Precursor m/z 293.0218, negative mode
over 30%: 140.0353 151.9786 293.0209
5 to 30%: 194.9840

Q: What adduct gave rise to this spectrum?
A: [M-H]-
Q: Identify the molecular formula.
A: C10H9F3N2O3S
Q: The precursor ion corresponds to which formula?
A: C10H8F3N2O3S-
Q: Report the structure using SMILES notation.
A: O=C(NCC1(C(=O)O)CC1)c1ncsc1C(F)(F)F
Q: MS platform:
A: Bruker timsTOF Pro 2
Q: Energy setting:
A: 20 eV
Q: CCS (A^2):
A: 172.2
